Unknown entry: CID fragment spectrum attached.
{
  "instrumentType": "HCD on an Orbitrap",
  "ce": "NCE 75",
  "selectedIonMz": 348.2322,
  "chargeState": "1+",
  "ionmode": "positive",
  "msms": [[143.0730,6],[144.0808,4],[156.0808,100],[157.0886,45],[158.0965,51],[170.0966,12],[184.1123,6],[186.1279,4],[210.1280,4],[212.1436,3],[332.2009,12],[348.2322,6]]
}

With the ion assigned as [M+H]+, the free molecule has mass 348.2322 - 1.0073 = 347.2249.
Within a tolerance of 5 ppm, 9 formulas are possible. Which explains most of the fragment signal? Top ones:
C24H29NO 0.0 ppm, 100%
C16H31ClFN5 -0.8 ppm, 25%
C14H27F2N7O +1.2 ppm, 29%
C21H30FNO2 -3.3 ppm, 93%
C17H26FN7 +4.5 ppm, 95%
Formula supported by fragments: C24H29NO, 0.0 ppm, RDBE 11.
With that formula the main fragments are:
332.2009 C23H26NO+, loss of CH4
170.0966 C12H12N+, loss of C12H18O
158.0965 C11H12N+, loss of C13H18O
157.0886 C11H11N+, loss of C13H19O
156.0808 C11H10N+, loss of C13H20O
Substructures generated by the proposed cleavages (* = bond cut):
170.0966 *CC1(C)C(c2cccnc2)=CCC1*
158.0965 *C1CC=C(c2cccnc2)C1(*)C
157.0886 *C1CC=C(c2cccnc2)C1(*)C
156.0808 *C1CC=C(c2cccnc2)C1(*)C
What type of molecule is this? Lipids and lipid-like molecules > Steroids and steroid derivatives > Androstane steroids
The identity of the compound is CC12CCC(=O)C=C1CCC1C2CCC2(C)C(c3cccnc3)=CCC12, formula C24H29NO.
